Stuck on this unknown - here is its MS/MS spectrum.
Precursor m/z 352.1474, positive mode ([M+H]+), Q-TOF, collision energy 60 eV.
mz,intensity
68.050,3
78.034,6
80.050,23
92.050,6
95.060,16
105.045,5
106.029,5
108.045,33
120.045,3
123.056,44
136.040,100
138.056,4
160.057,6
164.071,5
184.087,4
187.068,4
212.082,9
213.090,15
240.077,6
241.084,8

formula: C17H19F2N3O3
smiles: C(Oc1cc(CNC(=O)c2ccc(C)nc2OCC)ccn1)C(F)F
